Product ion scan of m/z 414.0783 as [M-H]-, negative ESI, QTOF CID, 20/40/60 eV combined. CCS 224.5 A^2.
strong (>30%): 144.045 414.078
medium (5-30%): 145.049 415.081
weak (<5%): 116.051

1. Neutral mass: 415.0854
2. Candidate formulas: C21H19Cl2N3O2 (+0.3 ppm), C11H21F4N3O5S2 (-0.7 ppm), C15H19FN5O4PS (-5.7 ppm), C11H21N5O8S2 (+5.8 ppm), C15H17F4NO8 (-8.3 ppm); 222 CHNOPSFCl formulas within 10 ppm
3. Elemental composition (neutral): C21H19Cl2N3O2
4. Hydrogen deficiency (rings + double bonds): 13
5. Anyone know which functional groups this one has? amide; aniline nitrogen; benzene ring; pyridine; piperidine; aryl chloride
6. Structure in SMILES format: O=C(NC1CCCN(c2ccc(Cl)cc2Cl)C1)c1cc2ccccc2c(=O)[nH]1
